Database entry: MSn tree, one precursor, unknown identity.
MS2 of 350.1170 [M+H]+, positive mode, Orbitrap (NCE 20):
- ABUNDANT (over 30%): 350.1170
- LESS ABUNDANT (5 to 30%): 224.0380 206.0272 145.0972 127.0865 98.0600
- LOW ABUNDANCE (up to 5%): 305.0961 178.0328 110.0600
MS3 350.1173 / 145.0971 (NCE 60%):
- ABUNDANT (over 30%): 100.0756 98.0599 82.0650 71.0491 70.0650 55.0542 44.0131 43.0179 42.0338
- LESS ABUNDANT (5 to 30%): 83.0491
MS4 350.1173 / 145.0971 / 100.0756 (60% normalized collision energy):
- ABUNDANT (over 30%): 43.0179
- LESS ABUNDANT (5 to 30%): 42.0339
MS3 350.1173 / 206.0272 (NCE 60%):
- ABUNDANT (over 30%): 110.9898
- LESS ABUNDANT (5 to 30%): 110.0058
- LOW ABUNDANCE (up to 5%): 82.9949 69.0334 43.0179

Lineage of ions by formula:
C16H20N3O4S+, minus C10H7NO2S gives C6H13N2O2+, minus CH3NO gives C5H10NO+
C16H20N3O4S+, minus C6H12N2O2 gives C10H8NO2S+
1. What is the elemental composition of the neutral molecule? C16H19N3O4S
2. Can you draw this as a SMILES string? C(C(=O)N1CCC(O)(C(N)=O)CC1)c1nc(-c2cccs2)oc1C
